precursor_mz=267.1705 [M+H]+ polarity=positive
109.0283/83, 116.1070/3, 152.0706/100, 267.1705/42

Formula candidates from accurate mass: C14H22N2O3 (+0.7 ppm), C7H22N8OS (-1.9 ppm), C9H23ClN6O (+3.9 ppm); 6 CHNOPSFCl formulas within 5 ppm. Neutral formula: C14H22N2O3. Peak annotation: 152.0706 C8H10NO2+, 109.0283 C6H5O2+. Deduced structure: O=C(NCCN1CCOC(C)(C)C1)c1ccoc1C. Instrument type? Orbitrap ID-X. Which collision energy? stepped or merged NCE 20/30/60.
